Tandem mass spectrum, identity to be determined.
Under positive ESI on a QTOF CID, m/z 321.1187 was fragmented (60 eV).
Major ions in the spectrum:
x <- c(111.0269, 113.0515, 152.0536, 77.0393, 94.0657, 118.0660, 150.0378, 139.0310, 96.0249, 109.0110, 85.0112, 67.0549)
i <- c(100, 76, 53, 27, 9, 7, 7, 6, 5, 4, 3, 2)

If [M+H]+ is correct, the neutral compound is 321.1187 - 1.0073 = 320.1114 Da.
Accurate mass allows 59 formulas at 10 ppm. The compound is C15H17FN4OS (+2.2 ppm, 9 rings plus double bonds).
Top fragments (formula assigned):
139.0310 C6H4FN2O+, loss of C9H14N2S
113.0515 C5H6FN2+, loss of C10H12N2OS
109.0110 C6H5S+, loss of C9H13FN4O
96.0249 C5H3FN+, loss of C10H15N3OS
Rough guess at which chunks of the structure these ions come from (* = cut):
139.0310 *C(=O)Nc1ccncc1F
113.0515 *Nc1ccncc1F
96.0249 *c1ccncc1F
These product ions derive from Cc1nc2c(s1)C(N(C)C(=O)Nc1ccncc1F)CCC2, molecular formula C15H17FN4OS.
FYI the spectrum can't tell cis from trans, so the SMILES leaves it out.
